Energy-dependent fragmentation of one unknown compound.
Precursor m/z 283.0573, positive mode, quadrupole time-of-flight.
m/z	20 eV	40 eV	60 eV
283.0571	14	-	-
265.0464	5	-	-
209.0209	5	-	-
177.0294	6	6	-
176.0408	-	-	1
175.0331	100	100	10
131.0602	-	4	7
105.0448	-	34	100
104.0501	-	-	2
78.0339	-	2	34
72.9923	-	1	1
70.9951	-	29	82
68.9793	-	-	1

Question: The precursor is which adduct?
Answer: [M+H]+
Question: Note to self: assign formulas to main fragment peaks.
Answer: 175.0331 C9H7N2S+; 78.0339 C5H4N+; 70.9951 C3H3S+
Question: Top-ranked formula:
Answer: C12H14N2O2S2
Question: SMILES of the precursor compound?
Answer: OCC(O)CSCc1csc(-c2ccccn2)n1
